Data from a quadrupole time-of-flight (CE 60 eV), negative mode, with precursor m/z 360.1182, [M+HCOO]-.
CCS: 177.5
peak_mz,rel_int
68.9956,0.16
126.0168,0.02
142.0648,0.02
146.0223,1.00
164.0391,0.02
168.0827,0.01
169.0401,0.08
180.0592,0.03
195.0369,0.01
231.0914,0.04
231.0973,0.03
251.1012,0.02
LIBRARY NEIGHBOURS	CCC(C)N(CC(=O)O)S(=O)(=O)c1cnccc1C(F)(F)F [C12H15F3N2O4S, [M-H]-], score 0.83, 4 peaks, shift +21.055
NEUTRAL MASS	315.1195
CANDIDATE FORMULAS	C9H22N3O7P (+1.5 ppm), C14H16F3N3O2 (+1.7 ppm), C9H19F2N5O3S (+7.4 ppm), C10H23Cl2N5O2 (-9.1 ppm); 43 CHNOPSFCl formulas within 10 ppm
FORMULA	C14H16F3N3O2
SMILES	C(N)(=O)C1CCC(C)N(C(=O)c2ccc(C(F)(F)F)nc2)C1
